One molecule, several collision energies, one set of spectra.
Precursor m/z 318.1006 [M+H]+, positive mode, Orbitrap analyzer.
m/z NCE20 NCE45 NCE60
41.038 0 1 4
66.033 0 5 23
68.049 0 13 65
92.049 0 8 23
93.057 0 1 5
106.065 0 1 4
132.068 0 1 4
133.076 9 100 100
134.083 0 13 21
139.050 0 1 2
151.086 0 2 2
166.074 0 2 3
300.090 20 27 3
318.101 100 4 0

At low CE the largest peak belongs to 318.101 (C16H17ClN3O2+); by high CE, 133.076 (C8H9N2+) is largest.
FORMULA: C16H16ClN3O2
SMILES: COc1ccc(NC(=O)c2cc(C)nc(C3CC3)n2)cc1Cl
